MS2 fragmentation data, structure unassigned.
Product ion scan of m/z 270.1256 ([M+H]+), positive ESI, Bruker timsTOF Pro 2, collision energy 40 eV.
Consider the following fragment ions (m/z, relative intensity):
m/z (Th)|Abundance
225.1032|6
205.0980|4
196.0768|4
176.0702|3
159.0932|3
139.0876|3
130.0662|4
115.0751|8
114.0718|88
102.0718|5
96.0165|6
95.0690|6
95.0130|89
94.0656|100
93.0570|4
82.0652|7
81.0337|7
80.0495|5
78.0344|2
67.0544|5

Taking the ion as [M+H]+, the neutral mass is 270.1256 - 1.0073 = 269.1183 Da.
Mass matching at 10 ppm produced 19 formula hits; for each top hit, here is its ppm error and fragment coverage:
C13H20NO3P +0.9 ppm, 69%
C12H16FN3O3 +2.8 ppm, 96%
C12H19N3O2S -5.5 ppm, 68%
C15H15N3O2 +7.0 ppm, 71%
For C12H16FN3O3, m/z 114.0718 corresponds to C6H9FN+; C15H15N3O2 offers no such fragment.
C12H16FN3O3 was retained as the molecular formula: +2.8 ppm, RDBE 6, best fragment agreement.
Interpreting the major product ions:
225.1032 C11H14FN2O2+, loss of formamide (or NH3 + CO) (CH3NO)
114.0718 C6H9FN+, loss of C6H8N2O3
95.0130 C5H3O2+, loss of C7H14FN3O
94.0656 C6H8N+, loss of C6H9FN2O3
82.0652 C5H8N+, loss of C7H9FN2O3
Annotation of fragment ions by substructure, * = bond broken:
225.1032 *CN1CC(F)CC1CNC(=O)c1ccco1
114.0718 *CC1CC(F)CN1C*
95.0130 *C(=O)c1ccco1
All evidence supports C12H16FN3O3 with the connectivity NC(=O)CN1CC(F)CC1CNC(=O)c1ccco1.
